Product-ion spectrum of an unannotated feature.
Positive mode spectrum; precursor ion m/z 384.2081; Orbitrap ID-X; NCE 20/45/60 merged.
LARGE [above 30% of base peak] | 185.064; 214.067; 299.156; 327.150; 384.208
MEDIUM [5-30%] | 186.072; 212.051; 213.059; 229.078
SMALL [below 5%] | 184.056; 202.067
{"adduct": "[M+H]+", "formula": "C22H26FN3O2", "groups": "amide, benzene ring, pyridine, aryl fluoride", "smiles": "c1(-c2cc(C(=O)NC3CC3)cc(F)c2C)ccc(C(=O)NCC(C)(C)C)cn1", "name": "Losmapimod"}
